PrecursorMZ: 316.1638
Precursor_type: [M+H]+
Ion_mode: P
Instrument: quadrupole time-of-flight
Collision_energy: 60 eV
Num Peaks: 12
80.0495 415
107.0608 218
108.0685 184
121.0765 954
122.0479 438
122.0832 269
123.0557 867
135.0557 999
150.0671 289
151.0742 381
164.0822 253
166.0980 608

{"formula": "C15H20F3N3O", "smiles": "CN(C)c1ccc(C(=O)NC2CCCCC2C(F)(F)F)cn1", "name": "6-(dimethylamino)-N-[2-(trifluoromethyl)cyclohexyl]pyridine-3-carboxamide"}
